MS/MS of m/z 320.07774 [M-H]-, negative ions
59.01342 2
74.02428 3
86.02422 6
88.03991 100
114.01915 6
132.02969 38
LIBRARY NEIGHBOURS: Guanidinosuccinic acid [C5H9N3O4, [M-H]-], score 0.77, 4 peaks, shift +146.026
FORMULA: C15H15NO7
CLASS: Phenylpropanoids and polyketides > Coumarins and derivatives > Hydroxycoumarins
SMILES: Cc1cc(=O)oc2c(CN(CC(=O)O)CC(=O)O)c(O)ccc12
NAME: Calcein Blue
INSTRUMENT: Orbitrap ID-X
COLLISION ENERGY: NCE 60%
